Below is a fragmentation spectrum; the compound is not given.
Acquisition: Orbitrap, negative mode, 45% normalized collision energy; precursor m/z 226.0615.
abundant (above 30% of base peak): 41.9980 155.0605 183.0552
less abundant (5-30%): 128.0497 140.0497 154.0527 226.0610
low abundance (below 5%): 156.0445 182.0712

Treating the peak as [M-H]- leaves a neutral of 226.0615 + 1.0073 = 227.0688 Da.
Candidate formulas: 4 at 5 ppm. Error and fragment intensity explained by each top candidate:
C9H13ClF3N -0.4 ppm, 0%
C7H10ClN7 +0.7 ppm, 0%
C7H9F4N3O +2.6 ppm, 29%
C12H9N3O2 -3.1 ppm, 100%
The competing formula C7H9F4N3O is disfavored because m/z 155.0605, explained by C12H9N3O2 as C10H7N2-, is not a subformula ion of it.
Fragment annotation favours C12H9N3O2, with a -3.1 ppm error and RDBE of 10.
Explained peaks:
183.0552 C11H7N2O-, loss of CHNO
182.0712 C11H8N3-, loss of CO2
155.0605 C10H7N2-, loss of C2HNO2
154.0527 C10H6N2-, loss of C2H2NO2
128.0497 C9H6N-, loss of C3H2N2O2
41.9980 CNO-, loss of C11H8N2O; cyanate
Assign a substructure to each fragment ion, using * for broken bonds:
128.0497 *C=C1C=Nc2ccccc21
These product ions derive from O=c1[nH]c(O)c(C=C2C=Nc3ccccc32)[nH]1, molecular formula C12H9N3O2.
